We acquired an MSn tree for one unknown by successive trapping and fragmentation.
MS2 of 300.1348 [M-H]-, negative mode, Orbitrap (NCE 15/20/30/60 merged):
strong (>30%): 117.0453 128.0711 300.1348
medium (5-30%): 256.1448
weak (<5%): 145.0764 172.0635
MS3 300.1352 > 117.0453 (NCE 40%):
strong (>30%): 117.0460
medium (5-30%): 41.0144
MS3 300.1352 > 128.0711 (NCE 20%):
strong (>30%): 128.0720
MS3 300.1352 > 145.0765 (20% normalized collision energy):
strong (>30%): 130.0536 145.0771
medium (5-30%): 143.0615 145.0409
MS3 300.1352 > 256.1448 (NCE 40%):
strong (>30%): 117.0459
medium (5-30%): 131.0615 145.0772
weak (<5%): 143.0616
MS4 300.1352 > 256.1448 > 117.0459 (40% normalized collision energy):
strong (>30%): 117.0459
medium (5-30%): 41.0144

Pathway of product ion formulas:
C16H18N3O3- -(C9H13NO3)-> C7H5N2-
C16H18N3O3- -(C10H8N2O)-> C6H10NO2-
C16H18N3O3- -(C7H9NO3)-> C9H9N2-
C16H18N3O3- -(CO2)-> C15H18N3O- -(C8H13NO)-> C7H5N2-
Deduce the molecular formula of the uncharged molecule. C16H19N3O3. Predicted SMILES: CC(C(=O)N1CCC(C(=O)O)CC1)n1cnc2ccccc21.
